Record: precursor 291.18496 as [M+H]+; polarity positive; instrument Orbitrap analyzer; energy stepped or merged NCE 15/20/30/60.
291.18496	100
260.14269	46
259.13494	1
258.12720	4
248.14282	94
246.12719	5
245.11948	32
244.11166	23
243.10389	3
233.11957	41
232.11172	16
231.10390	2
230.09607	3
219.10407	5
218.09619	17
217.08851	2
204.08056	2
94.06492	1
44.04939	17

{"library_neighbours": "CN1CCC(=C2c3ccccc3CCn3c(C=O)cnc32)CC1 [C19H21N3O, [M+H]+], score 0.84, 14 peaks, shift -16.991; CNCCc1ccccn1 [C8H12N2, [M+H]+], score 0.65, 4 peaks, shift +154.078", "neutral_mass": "290.1783", "candidate_formulas": "C12H26N4O2S (+0.1 ppm), C12H23F5N2 (-1.6 ppm), C20H22N2 (-2.1 ppm), C7H21F3N8O (-4.7 ppm); 5 CHNOPSFCl formulas within 5 ppm", "formula": "C20H22N2", "fragments": "260.14269 C19H18N+; 248.14282 C18H18N+; 245.11948 C18H15N+; 244.11166 C18H14N+; 233.11957 C17H15N+", "class": "Benzocycloheptapyridines", "name": "Azatadine", "smiles": "C1CC(=C2c3ccccc3CCc3cccnc32)CCN1C"}
